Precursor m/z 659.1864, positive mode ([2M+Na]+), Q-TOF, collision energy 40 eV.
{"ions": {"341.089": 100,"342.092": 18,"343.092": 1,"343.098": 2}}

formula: C14H14F4N2O2
